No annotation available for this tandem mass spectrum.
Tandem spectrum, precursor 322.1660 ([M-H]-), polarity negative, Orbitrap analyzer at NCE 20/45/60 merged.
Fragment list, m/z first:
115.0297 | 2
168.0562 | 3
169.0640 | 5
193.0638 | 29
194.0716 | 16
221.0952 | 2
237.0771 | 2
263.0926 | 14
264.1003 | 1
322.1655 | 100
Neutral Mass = 323.1746
Precursor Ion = C18H20N5O-
Fragments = 263.0926 C15H11N4O-; 194.0716 C12H8N3-; 193.0638 C12H7N3-; 169.0640 C10H7N3-
Formula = C18H21N5O
Rdbe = 11
Groups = amide; tertiary amine; benzene ring; pyridine; imidazole
Smiles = CC(CN(C)C)NC(=O)c1cccc2[nH]c(-c3ccncc3)nc12
